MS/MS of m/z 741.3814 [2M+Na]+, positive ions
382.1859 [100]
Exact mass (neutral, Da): 359.1957
Give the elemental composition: C18H25N5O3
Instrument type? Bruker timsTOF Pro 2
Which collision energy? 40 eV
Collision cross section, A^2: 269.9
